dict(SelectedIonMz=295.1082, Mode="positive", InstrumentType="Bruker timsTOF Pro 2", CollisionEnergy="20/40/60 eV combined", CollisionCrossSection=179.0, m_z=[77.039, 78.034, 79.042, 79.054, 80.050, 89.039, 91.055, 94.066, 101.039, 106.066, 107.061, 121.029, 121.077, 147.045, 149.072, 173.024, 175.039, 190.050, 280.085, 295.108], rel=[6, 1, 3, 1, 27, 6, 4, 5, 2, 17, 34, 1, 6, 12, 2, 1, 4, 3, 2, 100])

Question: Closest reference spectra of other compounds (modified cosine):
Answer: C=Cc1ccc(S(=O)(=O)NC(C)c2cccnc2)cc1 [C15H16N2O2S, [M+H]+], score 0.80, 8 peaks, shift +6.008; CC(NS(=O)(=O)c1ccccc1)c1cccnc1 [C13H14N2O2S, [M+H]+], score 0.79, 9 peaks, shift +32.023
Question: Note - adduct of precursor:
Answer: [M+H]+
Question: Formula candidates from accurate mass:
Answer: C11H19ClF4O2 (-0.2 ppm), C10H19F4O3P (+0.4 ppm), C17H14N2O3 (+1.6 ppm); 40 CHNOPSFCl formulas within 10 ppm
Question: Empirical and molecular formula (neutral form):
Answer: C17H14N2O3
Question: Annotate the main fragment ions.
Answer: 107.061 C6H7N2+; 106.066 C7H8N+; 80.050 C5H6N+
Question: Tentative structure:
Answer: CC(NC(=O)c1cc(=O)c2ccccc2o1)c1ccncc1
